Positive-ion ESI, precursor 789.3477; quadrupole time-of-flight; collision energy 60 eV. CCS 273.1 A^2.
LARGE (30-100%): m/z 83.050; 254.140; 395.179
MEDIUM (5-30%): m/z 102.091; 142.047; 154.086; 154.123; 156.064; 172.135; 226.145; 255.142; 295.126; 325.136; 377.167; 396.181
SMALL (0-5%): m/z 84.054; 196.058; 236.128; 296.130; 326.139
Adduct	[2M+H]+
Formula	C20H24F2N2O4
Precursor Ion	C40H49F4N4O8+
Fragments	377.167 C20H23F2N2O3+; 325.136 C16H19F2N2O3+; 83.050 C5H7O+
Smiles	CCC1CN(C(=O)C2CC(=O)N(c3cc(F)cc(F)c3)C2)CC2(CCOC2)O1
